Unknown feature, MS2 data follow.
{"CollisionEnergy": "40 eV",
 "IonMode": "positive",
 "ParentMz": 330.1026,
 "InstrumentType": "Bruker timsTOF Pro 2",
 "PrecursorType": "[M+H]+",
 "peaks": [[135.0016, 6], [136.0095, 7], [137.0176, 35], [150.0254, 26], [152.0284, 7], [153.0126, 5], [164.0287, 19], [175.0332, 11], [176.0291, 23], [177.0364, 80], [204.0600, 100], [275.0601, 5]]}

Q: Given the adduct [M+H]+, what is the neutral mass? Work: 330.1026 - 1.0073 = 329.0953 Da.
Accurate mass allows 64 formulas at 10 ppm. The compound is C15H15N5O2S (+2.1 ppm, 11 rings plus double bonds).
Reading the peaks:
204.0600 C10H10N3S+, loss of C5H6N2O2
176.0291 C8H6N3S+, loss of C7H10N2O2
175.0332 C9H7N2S+, loss of C6H9N3O2
164.0287 C7H6N3S+, loss of C8H10N2O2
152.0284 C6H6N3S+, loss of C9H10N2O2
137.0176 C6H5N2S+, loss of C9H11N3O2
136.0095 C6H4N2S+, loss of C9H12N3O2
135.0016 C6H3N2S+, loss of C9H13N3O2
Annotated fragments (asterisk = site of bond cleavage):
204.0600 *C1CCCN1c1ncnc2sccc12
176.0291 *CCN(*)c1ncnc2sccc12
164.0287 *CN(*)c1ncnc2sccc12
152.0284 *N(*)c1ncnc2sccc12
Formula C15H15N5O2S - structure Cc1nocc1NC(=O)C1CCCN1c1ncnc2sccc12.
